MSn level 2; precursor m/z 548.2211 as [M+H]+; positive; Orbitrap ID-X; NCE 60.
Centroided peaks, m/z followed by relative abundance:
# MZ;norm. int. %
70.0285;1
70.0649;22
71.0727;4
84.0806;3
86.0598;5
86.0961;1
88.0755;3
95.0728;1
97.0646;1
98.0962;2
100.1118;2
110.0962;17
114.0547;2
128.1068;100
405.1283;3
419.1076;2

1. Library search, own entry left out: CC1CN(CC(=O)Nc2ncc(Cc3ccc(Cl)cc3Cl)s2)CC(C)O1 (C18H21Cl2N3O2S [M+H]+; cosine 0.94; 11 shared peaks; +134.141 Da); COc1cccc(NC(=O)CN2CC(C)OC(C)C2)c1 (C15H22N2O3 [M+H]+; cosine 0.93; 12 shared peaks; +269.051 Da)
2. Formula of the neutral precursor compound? C30H33N3O5S
3. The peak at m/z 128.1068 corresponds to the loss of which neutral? C23H20N2O4S
4. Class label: Benzothiopyrans / 1-benzothiopyrans
5. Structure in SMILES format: CC1CN(CC(=O)Nc2ccc3c(c2)Cc2cccc(-c4cc(=O)cc(N5CCOCC5)o4)c2S3)CC(C)O1
